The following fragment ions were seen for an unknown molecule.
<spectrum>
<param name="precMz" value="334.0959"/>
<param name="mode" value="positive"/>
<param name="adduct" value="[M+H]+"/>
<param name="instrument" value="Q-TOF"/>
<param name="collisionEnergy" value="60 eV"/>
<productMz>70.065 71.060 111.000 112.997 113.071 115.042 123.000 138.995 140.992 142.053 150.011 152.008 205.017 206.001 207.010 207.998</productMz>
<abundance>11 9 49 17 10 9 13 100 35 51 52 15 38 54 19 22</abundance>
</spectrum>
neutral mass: 333.0880
precursor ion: C16H17ClN3O3+
formula: C16H16ClN3O3
groups: amide, benzene ring, piperazine, aryl chloride
smiles: CC(=O)N1CCN(C(=O)c2cc(-c3cccc(Cl)c3)on2)CC1
